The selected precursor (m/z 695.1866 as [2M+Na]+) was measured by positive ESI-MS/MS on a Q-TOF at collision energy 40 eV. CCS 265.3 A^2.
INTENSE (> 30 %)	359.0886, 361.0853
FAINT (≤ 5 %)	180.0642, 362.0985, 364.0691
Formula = C15H17ClN4O3
Rdbe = 9
